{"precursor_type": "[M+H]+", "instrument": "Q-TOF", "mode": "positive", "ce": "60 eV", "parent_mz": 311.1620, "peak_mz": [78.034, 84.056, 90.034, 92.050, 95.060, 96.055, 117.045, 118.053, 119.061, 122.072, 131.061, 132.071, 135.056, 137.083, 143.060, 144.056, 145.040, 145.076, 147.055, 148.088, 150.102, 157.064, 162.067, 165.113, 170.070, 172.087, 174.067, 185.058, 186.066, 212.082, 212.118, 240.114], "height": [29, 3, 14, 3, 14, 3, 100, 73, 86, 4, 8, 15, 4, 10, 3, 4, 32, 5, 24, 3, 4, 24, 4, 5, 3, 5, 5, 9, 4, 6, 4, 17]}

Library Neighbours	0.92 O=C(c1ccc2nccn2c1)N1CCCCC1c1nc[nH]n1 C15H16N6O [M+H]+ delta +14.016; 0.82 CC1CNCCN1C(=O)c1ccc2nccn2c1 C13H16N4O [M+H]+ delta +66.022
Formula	C16H18N6O
Groups	amide, pyridine, piperidine, imidazole
Smiles	Cc1nc(C2CCCCN2C(=O)c2ccc3nccn3c2)n[nH]1
